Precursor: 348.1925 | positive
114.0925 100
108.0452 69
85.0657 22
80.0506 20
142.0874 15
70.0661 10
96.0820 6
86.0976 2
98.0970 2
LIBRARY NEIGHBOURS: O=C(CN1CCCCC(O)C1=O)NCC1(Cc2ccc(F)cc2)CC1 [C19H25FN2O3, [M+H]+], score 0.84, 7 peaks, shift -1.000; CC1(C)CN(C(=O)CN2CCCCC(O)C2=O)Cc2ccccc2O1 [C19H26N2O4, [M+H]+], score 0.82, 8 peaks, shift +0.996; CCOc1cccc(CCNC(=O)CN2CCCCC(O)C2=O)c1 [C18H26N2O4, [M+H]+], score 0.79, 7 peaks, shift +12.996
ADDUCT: [M+H]+
FORMULA: C18H25N3O4
FRAGMENTS: 142.0874 C7H12NO2+, 114.0925 C6H12NO+, 108.0452 C6H6NO+, 96.0820 C6H10N+, 85.0657 C5H9O+, 80.0506 C5H6N+, 70.0661 C4H8N+
SMILES: O=C(CN1CCCCC(O)C1=O)NCc1ccc(OCC2CC2)nc1
INSTRUMENT: Bruker timsTOF Pro 2
COLLISION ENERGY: 60 eV
CCS: 182.2
